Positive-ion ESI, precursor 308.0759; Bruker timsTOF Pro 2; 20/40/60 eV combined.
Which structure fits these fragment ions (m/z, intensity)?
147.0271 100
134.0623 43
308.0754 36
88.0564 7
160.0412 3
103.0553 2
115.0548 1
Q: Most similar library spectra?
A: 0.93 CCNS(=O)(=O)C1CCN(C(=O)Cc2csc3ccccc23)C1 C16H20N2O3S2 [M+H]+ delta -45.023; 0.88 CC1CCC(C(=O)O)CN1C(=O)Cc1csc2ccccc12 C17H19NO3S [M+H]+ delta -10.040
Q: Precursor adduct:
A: [M+H]+
Q: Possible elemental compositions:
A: C15H14FNO3S (+2.5 ppm), C7H19ClN3O6P (-4.5 ppm), C15H17NO2S2 (-4.7 ppm); 58 CHNOPSFCl formulas within 10 ppm
Q: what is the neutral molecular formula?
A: C15H14FNO3S
Q: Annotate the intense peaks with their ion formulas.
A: 160.0412 C6H7FNO3+, 134.0623 C5H9FNO2+, 88.0564 C4H7FN+
Q: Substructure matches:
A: carboxylic acid, amide, benzene ring, pyrrolidine, thiophene
Q: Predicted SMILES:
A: O=C(Cc1csc2ccccc12)N1CCC(F)(C(=O)O)C1
